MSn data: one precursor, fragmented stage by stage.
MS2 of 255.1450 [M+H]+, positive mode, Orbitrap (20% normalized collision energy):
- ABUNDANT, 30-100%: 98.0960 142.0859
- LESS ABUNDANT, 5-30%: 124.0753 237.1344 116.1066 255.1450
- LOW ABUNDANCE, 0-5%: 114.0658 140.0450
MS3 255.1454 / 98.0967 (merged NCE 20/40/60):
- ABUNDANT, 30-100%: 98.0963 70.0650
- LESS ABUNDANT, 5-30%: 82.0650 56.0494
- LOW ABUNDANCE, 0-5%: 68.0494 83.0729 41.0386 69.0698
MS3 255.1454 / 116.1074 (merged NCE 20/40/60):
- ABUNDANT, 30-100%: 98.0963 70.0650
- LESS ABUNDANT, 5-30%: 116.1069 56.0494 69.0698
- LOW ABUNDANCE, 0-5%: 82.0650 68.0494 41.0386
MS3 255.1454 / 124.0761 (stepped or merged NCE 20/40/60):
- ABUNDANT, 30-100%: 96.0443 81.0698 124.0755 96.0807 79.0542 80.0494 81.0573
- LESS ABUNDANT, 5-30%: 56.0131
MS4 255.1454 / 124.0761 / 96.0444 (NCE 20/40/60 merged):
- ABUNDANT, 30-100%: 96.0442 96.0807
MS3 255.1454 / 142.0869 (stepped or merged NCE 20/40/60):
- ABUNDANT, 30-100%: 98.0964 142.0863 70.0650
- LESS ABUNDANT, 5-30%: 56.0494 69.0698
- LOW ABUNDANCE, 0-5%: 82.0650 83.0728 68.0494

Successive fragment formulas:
C11H19N4O3+, minus C5H7N3O3 gives C6H12N+
C11H19N4O3+, minus C5H5N3O2 gives C6H14NO+
C11H19N4O3+, minus C4H9N3O2 gives C7H10NO+, minus C2H4 gives C5H6NO+
C11H19N4O3+, minus C4H7N3O gives C7H12NO2+
formula: C11H18N4O3
smiles: Cc1nc(CNC(=O)N2CCCC(C)(O)C2)no1
